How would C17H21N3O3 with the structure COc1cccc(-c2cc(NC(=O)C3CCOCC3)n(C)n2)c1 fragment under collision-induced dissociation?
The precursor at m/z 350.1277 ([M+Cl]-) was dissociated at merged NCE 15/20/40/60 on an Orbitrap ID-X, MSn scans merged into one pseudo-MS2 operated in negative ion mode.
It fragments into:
314.1510 999 C17H20N3O3-
299.1274 174 C16H17N3O3-
214.0620 339 C11H8N3O2-
202.0985 273 C11H12N3O-
199.0387 68
187.0750 130 C10H9N3O-
186.0673 134 C10H8N3O-
171.0438 34
